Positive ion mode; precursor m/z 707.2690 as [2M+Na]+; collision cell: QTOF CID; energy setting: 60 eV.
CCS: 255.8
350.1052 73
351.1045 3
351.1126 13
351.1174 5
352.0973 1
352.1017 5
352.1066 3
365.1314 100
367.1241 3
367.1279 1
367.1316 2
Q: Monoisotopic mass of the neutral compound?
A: 342.1402
Q: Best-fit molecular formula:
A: C19H22N2O2S
Q: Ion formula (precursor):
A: C38H44N4NaO4S2+
